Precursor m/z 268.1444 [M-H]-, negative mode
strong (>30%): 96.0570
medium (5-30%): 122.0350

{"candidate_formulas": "C11H19F4N3 (+0.6 ppm), C8H23N5O3S (-1.8 ppm), C16H19N3O (-4.2 ppm); 9 CHNOPSFCl formulas within 10 ppm", "formula": "C16H19N3O", "fragments": "122.0350 C5H4N3O-; 96.0570 C4H6N3-", "name": "N-(3-methyl-1H-pyrazol-5-yl)-2-(1,2,3,4-tetrahydronaphthalen-2-yl)acetamide", "smiles": "C1Cc2ccccc2CC1CC(=O)Nc1cc(C)n[nH]1", "instrument": "Bruker timsTOF Pro 2", "collision_energy": "60 eV", "ccs": "171.5"}
